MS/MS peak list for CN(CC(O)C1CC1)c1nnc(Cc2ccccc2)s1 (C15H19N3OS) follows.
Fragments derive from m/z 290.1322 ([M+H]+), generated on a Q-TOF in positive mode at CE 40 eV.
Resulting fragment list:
67.055;6 C5H7+
81.058;5 C5H7N+
82.065;7 C5H8N+
91.055;100 C7H7+
114.025;7
117.058;8
126.025;11 C5H6N2S+
145.076;7
175.033;22 C9H7N2S+
206.075;8 C10H12N3S+
218.075;6 C11H12N3S+
230.075;9 C12H12N3S+
231.095;6
241.080;4 C14H13N2S+
242.076;7 C13H12N3S+
272.122;14 C15H18N3S+
CCS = 169.3
